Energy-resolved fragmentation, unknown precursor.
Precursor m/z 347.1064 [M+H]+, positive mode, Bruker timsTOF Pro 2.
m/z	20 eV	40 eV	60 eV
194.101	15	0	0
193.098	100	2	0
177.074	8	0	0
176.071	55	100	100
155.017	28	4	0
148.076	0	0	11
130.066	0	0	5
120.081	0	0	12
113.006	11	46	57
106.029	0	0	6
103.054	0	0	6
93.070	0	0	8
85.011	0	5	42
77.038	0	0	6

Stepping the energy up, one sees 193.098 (C10H13N2O2+) lose its lead to 176.071 (C10H10NO2+).
Can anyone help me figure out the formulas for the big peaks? 193.098 C10H13N2O2+; 176.071 C10H10NO2+; 155.017 C7H7O2S+; 148.076 C9H10NO+; 120.081 C8H10N+; 85.011 C4H5S+. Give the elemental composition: C17H18N2O4S. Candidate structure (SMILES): O=c1[nH]c2c(cc1C(=O)NC(CC(=O)O)c1cccs1)CCCC2.
